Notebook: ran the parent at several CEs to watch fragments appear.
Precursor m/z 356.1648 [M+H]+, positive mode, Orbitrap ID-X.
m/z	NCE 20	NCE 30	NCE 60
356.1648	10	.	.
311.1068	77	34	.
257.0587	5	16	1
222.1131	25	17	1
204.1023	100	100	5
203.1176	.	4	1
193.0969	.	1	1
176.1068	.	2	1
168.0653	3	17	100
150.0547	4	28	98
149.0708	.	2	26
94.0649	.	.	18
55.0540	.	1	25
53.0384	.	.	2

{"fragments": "311.1068 C14H19N2O4S+; 257.0587 C10H13N2O4S+; 204.1023 C12H14NO2+; 150.0547 C8H8NO2+; 149.0708 C8H9N2O+; 94.0649 C6H8N+; 55.0540 C4H7+", "formula": "C16H25N3O4S", "smiles": "Cc1cc(C)n(CC2CC2)c(=O)c1C(=O)NCCS(=O)(=O)N(C)C"}
